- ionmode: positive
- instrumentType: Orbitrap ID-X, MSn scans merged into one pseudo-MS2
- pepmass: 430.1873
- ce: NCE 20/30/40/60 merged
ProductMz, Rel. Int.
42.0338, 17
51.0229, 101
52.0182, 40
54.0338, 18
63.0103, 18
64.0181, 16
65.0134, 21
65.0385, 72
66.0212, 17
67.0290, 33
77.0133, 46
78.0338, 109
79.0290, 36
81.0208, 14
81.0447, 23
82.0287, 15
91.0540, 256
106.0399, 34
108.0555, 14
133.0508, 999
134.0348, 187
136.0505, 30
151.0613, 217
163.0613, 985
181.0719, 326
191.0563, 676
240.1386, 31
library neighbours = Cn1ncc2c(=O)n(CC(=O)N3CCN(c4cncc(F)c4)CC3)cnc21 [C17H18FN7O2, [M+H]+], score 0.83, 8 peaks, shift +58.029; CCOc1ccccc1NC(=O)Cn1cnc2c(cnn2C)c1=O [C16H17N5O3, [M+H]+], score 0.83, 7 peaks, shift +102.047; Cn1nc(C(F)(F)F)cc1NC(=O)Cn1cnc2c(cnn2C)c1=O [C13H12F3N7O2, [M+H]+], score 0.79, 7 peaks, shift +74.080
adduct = [M+H-H2O]+
formula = C24H25N5O4
fragments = 240.1386 C16H18NO+; 191.0563 C8H7N4O2+; 163.0613 C7H7N4O+; 151.0613 C6H7N4O+; 134.0348 C6H4N3O+; 133.0508 C6H5N4+; 91.0540 C7H7+; 65.0385 C5H5+
diagnostic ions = 91.0540 = benzyl/tropylium
smiles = COc1cccc(C(O)CN(Cc2ccccc2)C(=O)Cn2cnc3c(cnn3C)c2=O)c1
